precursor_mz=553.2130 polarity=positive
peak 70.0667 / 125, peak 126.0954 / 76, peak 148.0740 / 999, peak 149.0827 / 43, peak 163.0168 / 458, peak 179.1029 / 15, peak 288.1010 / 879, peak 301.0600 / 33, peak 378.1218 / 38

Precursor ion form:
[2M+Na]+
Theoretical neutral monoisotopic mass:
265.1114
Assigned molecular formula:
C14H16FNO3
Which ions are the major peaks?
288.1010 C14H16FNNaO3+, 148.0740 C7H11NNaO+, 70.0667 C4H8N+
Which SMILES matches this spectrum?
CC(CN(C(=O)c1ccccc1F)C1CC1)C(=O)O
Which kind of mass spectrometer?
Bruker timsTOF Pro 2
Which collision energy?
60 eV
Collision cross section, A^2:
219.1
